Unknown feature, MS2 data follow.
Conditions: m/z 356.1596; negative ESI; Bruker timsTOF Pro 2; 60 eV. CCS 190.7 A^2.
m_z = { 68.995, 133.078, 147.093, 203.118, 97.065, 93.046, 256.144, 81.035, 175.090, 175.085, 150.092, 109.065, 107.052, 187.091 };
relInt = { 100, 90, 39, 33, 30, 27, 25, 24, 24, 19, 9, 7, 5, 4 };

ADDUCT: [M-H]-
NEUTRAL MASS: 357.1664
FRAGMENTS: 147.093 C9H11N2-, 133.078 C8H9N2-, 97.065 C6H9O-, 93.046 C5H5N2-, 68.995 CF3-
FORMULA: C17H22F3N3O2
SMILES: CC1CN(c2ccccn2)CC1C(=O)NC1(C(F)(F)F)CCOCC1
